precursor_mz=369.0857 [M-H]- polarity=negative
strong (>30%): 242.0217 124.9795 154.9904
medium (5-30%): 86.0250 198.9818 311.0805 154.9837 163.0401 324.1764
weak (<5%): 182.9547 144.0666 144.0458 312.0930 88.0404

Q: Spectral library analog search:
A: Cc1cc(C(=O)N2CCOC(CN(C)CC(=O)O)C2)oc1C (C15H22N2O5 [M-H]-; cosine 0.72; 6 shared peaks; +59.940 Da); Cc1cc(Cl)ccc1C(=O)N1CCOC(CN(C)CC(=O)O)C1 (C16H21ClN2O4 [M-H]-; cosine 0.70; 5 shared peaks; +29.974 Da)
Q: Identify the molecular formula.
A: C16H19ClN2O6
Q: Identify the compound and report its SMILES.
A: CN(CC(=O)O)CC1CN(C(=O)c2cc(Cl)c3c(c2)OCO3)CCO1
Q: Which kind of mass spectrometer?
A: Bruker timsTOF Pro 2
Q: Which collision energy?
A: 40 eV
Q: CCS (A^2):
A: 189.4
